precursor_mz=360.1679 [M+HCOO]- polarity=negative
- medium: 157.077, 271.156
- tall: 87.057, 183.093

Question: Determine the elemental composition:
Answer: C16H21N5O2
Question: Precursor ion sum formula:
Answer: C17H22N5O4-
Question: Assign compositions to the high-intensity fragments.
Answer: 271.156 C15H19N4O-, 183.093 C12H11N2-, 157.077 C10H9N2-, 87.057 C3H7N2O-
Question: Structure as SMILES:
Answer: Cc1c(C(C)NC(=O)C(C)NC(N)=O)cnn1-c1ccccc1
Question: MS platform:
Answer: Bruker timsTOF Pro 2
Question: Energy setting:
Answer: 40 eV
Question: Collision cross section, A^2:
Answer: 185.0
